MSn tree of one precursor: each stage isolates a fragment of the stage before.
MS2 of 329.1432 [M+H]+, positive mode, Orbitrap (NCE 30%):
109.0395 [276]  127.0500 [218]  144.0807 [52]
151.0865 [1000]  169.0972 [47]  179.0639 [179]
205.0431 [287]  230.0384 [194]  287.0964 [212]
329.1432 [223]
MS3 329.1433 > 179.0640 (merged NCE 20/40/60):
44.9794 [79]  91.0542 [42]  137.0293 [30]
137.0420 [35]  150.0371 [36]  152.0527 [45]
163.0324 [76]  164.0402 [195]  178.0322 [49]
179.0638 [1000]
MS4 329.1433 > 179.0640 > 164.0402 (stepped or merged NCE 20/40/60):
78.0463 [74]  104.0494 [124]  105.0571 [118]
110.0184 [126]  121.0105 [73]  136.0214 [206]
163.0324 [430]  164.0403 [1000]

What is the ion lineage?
C17H21N4OS+ -(C8H10N2O)-> C9H11N2S+ -(CH3)-> C8H8N2S+
Formula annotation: C17H20N4OS. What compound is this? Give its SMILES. Cc1cc(C(=O)Nc2nc3c(C)ccc(C)c3s2)n(C(C)C)n1.
